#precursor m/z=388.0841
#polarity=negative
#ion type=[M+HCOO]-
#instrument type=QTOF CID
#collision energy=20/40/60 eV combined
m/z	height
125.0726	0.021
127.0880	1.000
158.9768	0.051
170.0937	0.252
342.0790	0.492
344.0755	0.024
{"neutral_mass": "343.0854", "precursor_ion": "C16H20Cl2N3O4-", "neutral_losses": "CH2O2 (formic acid from the adduct) to 342.0790", "formula": "C15H19Cl2N3O2", "smiles": "c1c(Cl)cc(Cl)cc1CCNC(=O)N1CCCC1C(=O)NC"}
